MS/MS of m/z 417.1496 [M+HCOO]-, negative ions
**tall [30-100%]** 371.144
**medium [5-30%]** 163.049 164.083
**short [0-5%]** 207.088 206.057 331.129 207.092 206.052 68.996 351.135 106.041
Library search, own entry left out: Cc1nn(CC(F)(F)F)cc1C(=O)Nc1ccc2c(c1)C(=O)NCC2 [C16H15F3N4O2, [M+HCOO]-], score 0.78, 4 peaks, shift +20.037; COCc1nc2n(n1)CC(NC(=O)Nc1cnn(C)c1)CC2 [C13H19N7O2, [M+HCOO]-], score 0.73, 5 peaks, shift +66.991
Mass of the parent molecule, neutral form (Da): 372.1522
Candidate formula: C15H19F3N6O2
Which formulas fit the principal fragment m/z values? 371.144 C15H18F3N6O2-, 207.088 C9H11N4O2-, 164.083 C8H10N3O-, 163.049 C6H6F3N2-
Structure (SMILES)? COCc1nc2n(n1)CC(NC(=O)c1cn(CC(F)(F)F)nc1C)CC2
Which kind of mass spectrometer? Bruker timsTOF Pro 2
CE: 20/40/60 eV combined
CCS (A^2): 201.2
